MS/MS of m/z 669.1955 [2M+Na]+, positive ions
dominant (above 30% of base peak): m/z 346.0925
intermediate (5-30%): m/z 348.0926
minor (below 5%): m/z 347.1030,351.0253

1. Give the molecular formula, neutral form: C15H18ClN3O3
2. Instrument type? Bruker timsTOF Pro 2
3. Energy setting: 40 eV
4. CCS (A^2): 235.0
